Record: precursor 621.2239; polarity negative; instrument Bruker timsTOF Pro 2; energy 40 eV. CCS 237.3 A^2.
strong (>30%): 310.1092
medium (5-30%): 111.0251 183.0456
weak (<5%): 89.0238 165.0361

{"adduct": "[2M-H]-", "formula": "C15H18FNO5", "smiles": "OC(=O)CC1CN(C(=O)C(C)Oc2cccc(F)c2)CCO1"}
